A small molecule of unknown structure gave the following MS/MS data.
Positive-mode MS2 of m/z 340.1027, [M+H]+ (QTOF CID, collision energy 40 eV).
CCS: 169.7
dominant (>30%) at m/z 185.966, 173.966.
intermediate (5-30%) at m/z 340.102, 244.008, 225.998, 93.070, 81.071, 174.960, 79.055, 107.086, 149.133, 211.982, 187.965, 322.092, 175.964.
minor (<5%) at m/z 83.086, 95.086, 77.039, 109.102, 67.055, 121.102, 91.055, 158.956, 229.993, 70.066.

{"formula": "C15H22BrN3O", "smiles": "CC1(O)CCCCC1C1CCCN1c1ncncc1Br", "name": "2-[1-(5-bromopyrimidin-4-yl)pyrrolidin-2-yl]-1-methylcyclohexan-1-ol"}
